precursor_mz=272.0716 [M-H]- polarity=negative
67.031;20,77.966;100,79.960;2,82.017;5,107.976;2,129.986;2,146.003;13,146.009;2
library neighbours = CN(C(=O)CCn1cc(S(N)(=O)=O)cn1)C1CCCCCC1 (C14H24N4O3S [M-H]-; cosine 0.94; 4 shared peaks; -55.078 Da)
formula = C10H15N3O4S
smiles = O=C(O)C1(CNS(=O)(=O)c2c[nH]cn2)CCCC1
name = 1-[(1H-imidazole-4-sulfonamido)methyl]cyclopentane-1-carboxylic acid
instrument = Bruker timsTOF Pro 2
collision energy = 60 eV
ccs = 155.4
